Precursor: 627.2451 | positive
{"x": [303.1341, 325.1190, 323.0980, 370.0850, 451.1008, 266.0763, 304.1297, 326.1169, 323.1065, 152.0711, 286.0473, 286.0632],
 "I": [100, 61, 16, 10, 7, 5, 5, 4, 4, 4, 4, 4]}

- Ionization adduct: [2M+Na]+
- MONOISOTOPIC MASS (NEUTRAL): 302.1267
- Molecular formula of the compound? C16H18N2O4
- Resolved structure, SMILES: Cc1ccc(C(=O)O)cc1NC(=O)c1nc(C(C)C)oc1C
- MS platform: Bruker timsTOF Pro 2
- Collision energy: 20/40/60 eV combined
- CCS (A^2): 245.3
